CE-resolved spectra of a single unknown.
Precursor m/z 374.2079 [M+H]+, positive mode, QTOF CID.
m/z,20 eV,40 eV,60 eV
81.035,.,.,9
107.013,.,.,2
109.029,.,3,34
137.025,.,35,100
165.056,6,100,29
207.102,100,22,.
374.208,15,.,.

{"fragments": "207.102 C12H15O3+; 165.056 C9H9O3+; 109.029 C6H5O2+", "formula": "C20H27N3O4", "smiles": "c1cc(C(=O)N2CCOC(Cn3cccn3)C2)cc(OCC)c1OCCC"}
